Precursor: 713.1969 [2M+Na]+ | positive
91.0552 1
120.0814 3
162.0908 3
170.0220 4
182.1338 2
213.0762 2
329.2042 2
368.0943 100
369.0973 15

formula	C18H19NO4S
fragments	170.0220 C8H5NNaO2+; 162.0908 C10H12NO+
smiles	O=S(=O)(Cc1ccccc1)N1CCCC1c1ccc2c(c1)OCO2
name	2-(1,3-dioxaindan-5-yl)-1-phenylmethanesulfonylpyrrolidine
instrument	Bruker timsTOF Pro 2
collision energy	60 eV
ccs	241.6
